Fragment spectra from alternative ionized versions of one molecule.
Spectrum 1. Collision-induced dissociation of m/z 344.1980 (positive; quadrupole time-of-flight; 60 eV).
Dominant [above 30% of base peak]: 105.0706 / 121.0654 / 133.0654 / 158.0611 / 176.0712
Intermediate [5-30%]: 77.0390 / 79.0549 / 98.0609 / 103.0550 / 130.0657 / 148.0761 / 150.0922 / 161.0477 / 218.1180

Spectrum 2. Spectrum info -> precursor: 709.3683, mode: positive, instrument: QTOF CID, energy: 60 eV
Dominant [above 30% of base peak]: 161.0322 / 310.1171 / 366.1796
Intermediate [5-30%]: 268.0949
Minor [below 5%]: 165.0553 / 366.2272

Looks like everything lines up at 343.1907 from 344.1980 as [M+H]+, 343.1895 from 709.3683 as [2M+Na]+ neutral.
{"formula": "C19H25N3O3", "fragments": "from the [2M+Na]+ precursor, 366.1796 C19H25N3NaO3+; 310.1171 C15H17N3NaO3+; 161.0322 C6H6N2NaO2+", "smiles": "CC(C)(C)c1noc(CCCC(=O)N2CCc3ccc(O)cc3C2)n1"}
